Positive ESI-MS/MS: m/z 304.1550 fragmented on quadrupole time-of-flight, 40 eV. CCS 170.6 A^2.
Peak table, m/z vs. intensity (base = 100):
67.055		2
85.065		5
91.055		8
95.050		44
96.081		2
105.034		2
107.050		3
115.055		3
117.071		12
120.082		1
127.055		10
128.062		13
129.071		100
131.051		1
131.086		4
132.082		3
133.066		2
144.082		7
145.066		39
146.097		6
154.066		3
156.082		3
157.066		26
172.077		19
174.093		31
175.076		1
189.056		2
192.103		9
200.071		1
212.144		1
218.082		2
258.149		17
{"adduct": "[M+H]+", "neutral_mass": "303.1471", "precursor_ion": "C17H22NO4+", "fragments": "258.149 C16H20NO2+, 174.093 C11H12NO+, 172.077 C11H10NO+, 157.066 C11H9O+, 145.066 C10H9O+, 129.071 C10H9+, 128.062 C10H8+, 95.050 C6H7O+", "neutral_losses": "CH2O2 (formic acid (or H2O + CO)) to 258.149", "diagnostic_ions": "91.055 = benzyl/tropylium", "formula": "C17H21NO4", "rdbe": "8", "groups": "carboxylic acid; amide; alcohol; benzene ring; pyrrolidine", "smiles": "O=C(O)C1CN(C(=O)C2(O)CCCC2)CC1c1ccccc1"}
